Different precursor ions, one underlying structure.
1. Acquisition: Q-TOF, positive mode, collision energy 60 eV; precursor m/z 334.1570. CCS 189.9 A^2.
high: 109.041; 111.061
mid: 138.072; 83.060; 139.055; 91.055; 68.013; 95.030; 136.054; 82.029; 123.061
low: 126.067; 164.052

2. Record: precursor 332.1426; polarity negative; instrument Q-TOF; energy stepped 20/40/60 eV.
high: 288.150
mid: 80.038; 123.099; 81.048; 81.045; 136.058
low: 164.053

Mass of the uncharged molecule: 333.1497 from 334.1570 as [M+H]+, 333.1499 from 332.1426 as [M-H]-.
{"formula": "C17H20FN3O3", "fragments": "from the [M+H]+ precursor, 139.055 C8H8FO+, 138.072 C8H9FN+, 111.061 C7H8F+, 91.055 C7H7+, 83.060 C4H7N2+", "smiles": "n1c(C)c(C(=O)NC(C(=O)O)c2ccc(F)c(C)c2)cn1C(C)C"}
